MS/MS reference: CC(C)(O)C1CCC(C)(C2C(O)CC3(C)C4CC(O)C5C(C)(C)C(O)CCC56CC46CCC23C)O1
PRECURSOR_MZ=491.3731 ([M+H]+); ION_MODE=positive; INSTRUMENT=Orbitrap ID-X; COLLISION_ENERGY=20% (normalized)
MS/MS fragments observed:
#m/z (Th),INTENSITY,Annotation
71.0489,4,C4H7O+
107.0851,4,C8H11+
109.1008,3,C8H13+
123.1162,4,C9H15+
125.0956,17,C8H13O+
127.1110,3,C8H15O+
143.1062,100,C8H15O2+
419.3312,6,C30H43O+
437.3415,8,C30H45O2+
